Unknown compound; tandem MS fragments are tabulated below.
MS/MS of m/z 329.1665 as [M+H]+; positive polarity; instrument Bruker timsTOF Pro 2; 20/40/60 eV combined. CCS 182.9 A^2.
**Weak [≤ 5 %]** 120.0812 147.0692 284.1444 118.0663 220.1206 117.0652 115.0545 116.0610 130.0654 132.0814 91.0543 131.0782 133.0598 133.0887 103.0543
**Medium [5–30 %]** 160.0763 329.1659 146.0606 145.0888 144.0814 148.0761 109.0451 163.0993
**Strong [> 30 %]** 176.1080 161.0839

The [M+H]+ assignment implies a neutral mass of 329.1665 - 1.0073 = 328.1592 Da.
Accurate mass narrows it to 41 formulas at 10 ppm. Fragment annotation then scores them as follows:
C12H21FN8S -0.5 ppm, 97%
C19H21FN2O2 +1.6 ppm, 99%
C16H22F2N2O3 -1.9 ppm, 99%
C12H18F2N8O +6.3 ppm, 99%
C16H25FN2O2S -8.7 ppm, 98%
Product-ion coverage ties C19H21FN2O2 with C16H22F2N2O3; formula assigned as C19H21FN2O2 (+1.6 ppm, RDBE 10).
Diagnostic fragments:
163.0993 C10H13NO+, loss of C9H9FNO
161.0839 C10H11NO+, loss of C9H11FNO
148.0761 C9H10NO+, loss of C10H12FNO
145.0888 C10H11N+, loss of C9H11FNO2
120.0812 C8H10N+, loss of C11H12FNO2
109.0451 C7H6F+, loss of C12H16N2O2; fluorobenzyl
Structural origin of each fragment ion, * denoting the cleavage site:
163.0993 *Nc1c(OC)ccc2c1CCC2
161.0839 *Nc1c(OC)ccc2c1CCC2
145.0888 *CNc1c(*)ccc2c1CCC2
109.0451 *Cc1ccc(F)cc1
With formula C19H21FN2O2, the structure that explains the spectrum is COc1ccc2c(c1NCC(=O)NCc1ccc(F)cc1)CCC2.
